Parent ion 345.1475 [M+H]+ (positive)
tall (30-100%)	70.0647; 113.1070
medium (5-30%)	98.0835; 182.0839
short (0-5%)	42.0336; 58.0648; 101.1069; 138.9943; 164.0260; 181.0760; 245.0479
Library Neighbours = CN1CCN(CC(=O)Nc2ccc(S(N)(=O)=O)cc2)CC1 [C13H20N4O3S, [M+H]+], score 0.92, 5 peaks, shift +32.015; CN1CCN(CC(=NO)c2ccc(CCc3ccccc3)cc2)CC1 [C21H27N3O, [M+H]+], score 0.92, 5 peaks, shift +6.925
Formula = C18H21ClN4O
Fragments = 182.0839 C12H10N2+, 113.1070 C6H13N2+, 98.0835 C5H10N2+, 70.0647 C4H8N+, 42.0336 C2H4N+
Smiles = CN1CCN(CC(C#N)Cc2cc(-c3ccccc3Cl)on2)CC1
Instrument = Orbitrap ID-X
Collision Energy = NCE 60
